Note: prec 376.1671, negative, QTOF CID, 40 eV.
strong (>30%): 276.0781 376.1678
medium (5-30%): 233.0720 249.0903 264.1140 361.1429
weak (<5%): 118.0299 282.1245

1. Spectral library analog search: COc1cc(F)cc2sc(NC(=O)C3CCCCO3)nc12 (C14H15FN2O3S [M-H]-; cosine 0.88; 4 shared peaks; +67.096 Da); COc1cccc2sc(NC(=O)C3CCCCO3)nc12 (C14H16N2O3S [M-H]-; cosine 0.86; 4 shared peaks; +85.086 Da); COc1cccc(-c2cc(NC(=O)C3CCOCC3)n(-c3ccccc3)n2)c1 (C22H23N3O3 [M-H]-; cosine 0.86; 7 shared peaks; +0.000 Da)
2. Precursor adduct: [M-H]-
3. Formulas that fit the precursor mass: C16H28ClF4NO2 (-0.2 ppm), C22H23N3O3 (+1.2 ppm), C19H24F5NO (-9.1 ppm); 74 CHNOPSFCl formulas within 10 ppm
4. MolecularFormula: C22H23N3O3
5. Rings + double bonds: 13
6. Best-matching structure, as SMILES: COc1ccccc1-c1cc(NC(=O)C2CCOCC2)n(-c2ccccc2)n1
